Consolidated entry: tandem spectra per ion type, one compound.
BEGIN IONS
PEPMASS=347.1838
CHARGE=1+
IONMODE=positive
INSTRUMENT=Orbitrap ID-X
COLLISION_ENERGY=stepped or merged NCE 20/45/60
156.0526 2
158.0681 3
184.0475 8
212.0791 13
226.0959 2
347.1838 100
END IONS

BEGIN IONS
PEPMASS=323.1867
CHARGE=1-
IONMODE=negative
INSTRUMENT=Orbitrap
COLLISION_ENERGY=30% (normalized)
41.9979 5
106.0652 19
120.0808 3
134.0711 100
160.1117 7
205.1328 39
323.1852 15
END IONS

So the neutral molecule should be 324.1946 from 347.1838 as [M+Na]+, 324.1940 from 323.1867 as [M-H]-.
1. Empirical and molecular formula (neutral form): C19H24N4O
2. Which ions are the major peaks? from the [M-H]- precursor, 205.1328 C12H17N2O-, 160.1117 C11H14N-, 134.0711 C7H8N3-, 106.0652 C7H8N-, 41.9979 CNO-
3. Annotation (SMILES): CCC(Nc1ccc(C)cc1C)C(=O)NN=Cc1cccc(C)n1
